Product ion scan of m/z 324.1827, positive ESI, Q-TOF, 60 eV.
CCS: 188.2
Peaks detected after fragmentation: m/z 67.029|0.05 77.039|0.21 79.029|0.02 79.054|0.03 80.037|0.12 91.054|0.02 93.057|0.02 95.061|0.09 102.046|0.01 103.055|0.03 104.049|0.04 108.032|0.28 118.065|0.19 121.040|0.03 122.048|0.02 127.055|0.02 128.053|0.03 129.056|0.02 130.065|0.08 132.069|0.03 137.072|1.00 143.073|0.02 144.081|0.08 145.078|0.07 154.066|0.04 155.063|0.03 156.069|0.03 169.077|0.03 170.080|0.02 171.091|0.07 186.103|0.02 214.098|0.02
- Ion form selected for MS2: [M+H]+
- Give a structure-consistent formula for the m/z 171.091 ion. C11H11N2+
- Any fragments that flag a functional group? 77.039 = phenyl
- Composition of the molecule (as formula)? C18H21N5O
- Double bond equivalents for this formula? 11
- Structural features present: amide, benzene ring, pyrazole
- Output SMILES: CCCc1cc(C(=O)Nc2c(C)nn(-c3ccccc3)c2C)[nH]n1
